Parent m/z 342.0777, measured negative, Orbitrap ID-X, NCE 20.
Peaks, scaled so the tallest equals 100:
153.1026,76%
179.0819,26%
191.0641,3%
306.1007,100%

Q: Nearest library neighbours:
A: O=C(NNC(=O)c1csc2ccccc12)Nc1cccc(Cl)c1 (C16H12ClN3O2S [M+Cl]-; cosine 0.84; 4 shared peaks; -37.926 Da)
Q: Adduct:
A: [M+Cl]-
Q: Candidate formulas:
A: C15H18ClN3O2 (-1.5 ppm), C10H15F2N5O4 (-3.0 ppm), C8H15ClFN9O (+3.5 ppm), C16H13N5O2 (+4.5 ppm); 20 CHNOPSFCl formulas within 5 ppm
Q: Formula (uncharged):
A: C15H18ClN3O2
Q: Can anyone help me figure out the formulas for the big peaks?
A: 306.1007 C15H17ClN3O2-, 179.0819 C9H11N2O2-, 153.1026 C8H13N2O-
Q: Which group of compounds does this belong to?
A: N-phenylureas
Q: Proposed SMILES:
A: O=C(NNC(=O)C1C2CCCCC21)Nc1ccc(Cl)cc1
